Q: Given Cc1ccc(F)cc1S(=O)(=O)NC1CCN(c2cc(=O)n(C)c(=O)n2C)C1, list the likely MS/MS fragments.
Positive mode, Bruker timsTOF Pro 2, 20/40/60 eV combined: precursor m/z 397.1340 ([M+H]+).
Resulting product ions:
82.030=5; 95.061=2
109.045=9 <C7H6F+>; 140.059=3
151.087=2; 168.078=11
173.007=2 <C7H6FO2S+>; 180.077=4
182.093=3; 194.093=4
208.109=4; 242.065=2 <C11H13FNO2S+>
259.092=3 <C11H16FN2O2S+>; 340.113=8
397.136=100 <C17H22FN4O4S+>
